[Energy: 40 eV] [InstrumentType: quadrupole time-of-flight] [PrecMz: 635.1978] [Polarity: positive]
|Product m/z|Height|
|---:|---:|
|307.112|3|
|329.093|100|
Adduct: [2M+Na]+. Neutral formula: C15H18N2O3S.
